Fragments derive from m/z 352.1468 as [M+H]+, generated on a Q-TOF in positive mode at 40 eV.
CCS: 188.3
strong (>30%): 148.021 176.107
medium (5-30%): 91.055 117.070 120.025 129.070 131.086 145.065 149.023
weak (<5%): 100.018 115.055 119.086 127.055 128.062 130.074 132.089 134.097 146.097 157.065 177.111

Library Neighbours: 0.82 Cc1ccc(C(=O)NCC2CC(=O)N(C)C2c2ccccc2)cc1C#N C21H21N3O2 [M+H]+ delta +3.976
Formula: C20H18FN3O2
Groups: amide; lactam; nitrile; benzene ring; aryl fluoride
Smiles: CN1C(=O)CC(CNC(=O)c2ccc(F)c(C#N)c2)C1c1ccccc1
Name: 3-cyano-4-fluoro-N-{[(2R,3S)-1-methyl-5-oxo-2-phenylpyrrolidin-3-yl]methyl}benzamide
